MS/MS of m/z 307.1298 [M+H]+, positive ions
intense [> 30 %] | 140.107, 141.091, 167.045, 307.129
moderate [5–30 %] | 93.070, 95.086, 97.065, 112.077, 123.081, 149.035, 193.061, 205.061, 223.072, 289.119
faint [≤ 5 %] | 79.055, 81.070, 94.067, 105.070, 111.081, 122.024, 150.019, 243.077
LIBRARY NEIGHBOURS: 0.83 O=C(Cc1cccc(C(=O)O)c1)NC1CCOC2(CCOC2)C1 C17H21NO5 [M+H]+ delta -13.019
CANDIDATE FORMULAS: C15H18N2O5 (+3.1 ppm), C13H23FN2OS2 (-3.5 ppm), C12H22ClF3O3 (+5.1 ppm), C16H19FN2OS (+7.5 ppm); 40 CHNOPSFCl formulas within 10 ppm
FORMULA: C15H18N2O5
NEUTRAL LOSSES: H2O (water) to 289.119
SMILES: c1(C(=O)O)cccc(C(=O)NC2CCOC3(CCOC3)C2)n1
INSTRUMENT: Bruker timsTOF Pro 2
COLLISION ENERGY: 20 eV
CCS: 177.6
